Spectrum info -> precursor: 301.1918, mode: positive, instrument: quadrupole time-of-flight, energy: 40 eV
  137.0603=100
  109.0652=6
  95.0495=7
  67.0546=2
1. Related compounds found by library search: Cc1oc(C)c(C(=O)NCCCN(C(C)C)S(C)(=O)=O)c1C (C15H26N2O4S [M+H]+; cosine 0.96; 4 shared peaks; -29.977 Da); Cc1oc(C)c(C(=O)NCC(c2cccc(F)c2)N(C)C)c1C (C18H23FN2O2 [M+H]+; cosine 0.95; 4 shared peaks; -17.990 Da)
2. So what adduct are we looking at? [M+H]+
3. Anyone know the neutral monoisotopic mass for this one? 300.1838
4. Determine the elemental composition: C18H24N2O2
5. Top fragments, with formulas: 137.0603 C8H9O2+; 109.0652 C7H9O+; 95.0495 C6H7O+
6. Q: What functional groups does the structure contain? amide; tertiary amine; benzene ring; furan
7. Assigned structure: Cc1oc(C)c(C(=O)NCC(c2ccccc2)N(C)C)c1C
8. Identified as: N-[2-(dimethylamino)-2-phenylethyl]-2,4,5-trimethylfuran-3-carboxamide
